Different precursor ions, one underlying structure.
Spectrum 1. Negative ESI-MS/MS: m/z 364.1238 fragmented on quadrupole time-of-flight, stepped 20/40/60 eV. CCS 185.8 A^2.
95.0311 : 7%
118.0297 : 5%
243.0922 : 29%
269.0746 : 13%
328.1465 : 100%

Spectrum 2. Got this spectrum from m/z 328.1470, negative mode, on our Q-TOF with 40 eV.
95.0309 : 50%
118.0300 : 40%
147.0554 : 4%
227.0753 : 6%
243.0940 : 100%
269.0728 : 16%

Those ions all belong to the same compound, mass 329.1544 from 364.1238 as [M+Cl]-; 329.1543 from 328.1470 as [M-H]-.
formula	C18H20FN3O2
fragments	from the [M+Cl]- precursor, 328.1465 C18H19FN3O2-; 118.0297 C7H4NO-; 95.0311 C6H4F-
smiles	CC(C)NC(=O)NCc1cccc(NC(=O)c2ccc(F)cc2)c1
